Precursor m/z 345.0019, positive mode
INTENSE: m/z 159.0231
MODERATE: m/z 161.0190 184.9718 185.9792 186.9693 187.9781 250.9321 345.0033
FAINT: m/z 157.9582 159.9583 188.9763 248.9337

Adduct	[M+H]+
Neutral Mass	343.9943
Formula	C11H13BrN4O2S
Smiles	CCn1cc(S(=O)(=O)N(C)c2ncccc2Br)cn1
Instrument	Bruker timsTOF Pro 2
Collision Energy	20 eV
Ccs	162.0
